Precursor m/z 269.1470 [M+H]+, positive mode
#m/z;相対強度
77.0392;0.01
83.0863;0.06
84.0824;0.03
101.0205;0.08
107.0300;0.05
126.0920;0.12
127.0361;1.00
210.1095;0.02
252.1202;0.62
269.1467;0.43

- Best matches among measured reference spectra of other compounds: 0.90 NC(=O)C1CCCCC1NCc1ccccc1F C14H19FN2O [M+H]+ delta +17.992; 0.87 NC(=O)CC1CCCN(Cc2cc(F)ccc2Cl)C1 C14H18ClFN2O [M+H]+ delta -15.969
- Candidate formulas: C14H18F2N2O (+3.7 ppm), C8H20N4O6 (+5.4 ppm), C17H17FN2 (+8.0 ppm); 17 CHNOPSFCl formulas within 10 ppm
- Composition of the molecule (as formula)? C14H18F2N2O
- Proposed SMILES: NC1CCC(CC(=O)NCc2ccc(F)c(F)c2)C1
- Instrument: Bruker timsTOF Pro 2
- Energy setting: 20/40/60 eV combined
